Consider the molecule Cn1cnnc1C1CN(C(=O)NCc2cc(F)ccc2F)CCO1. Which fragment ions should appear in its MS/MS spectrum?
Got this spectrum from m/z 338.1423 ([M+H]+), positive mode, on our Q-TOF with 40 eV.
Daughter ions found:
**high [>30%]** 195.089
**mid [5-30%]** 83.024 84.056 86.061 96.056 98.072 114.067 126.068 127.036 140.083 168.078 169.109
**low [<5%]** 72.045 97.064 111.056 151.062
CCS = 171.6
